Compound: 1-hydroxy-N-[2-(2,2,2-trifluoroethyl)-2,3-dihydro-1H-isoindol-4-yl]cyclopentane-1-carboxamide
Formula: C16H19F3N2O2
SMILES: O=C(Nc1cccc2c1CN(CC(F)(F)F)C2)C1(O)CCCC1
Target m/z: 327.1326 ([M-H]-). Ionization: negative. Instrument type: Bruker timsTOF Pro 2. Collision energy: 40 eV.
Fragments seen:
83.012	31
118.066	20
131.062	699
143.061	22
155.061	55
215.080	999
327.133	23
CCS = 176.6
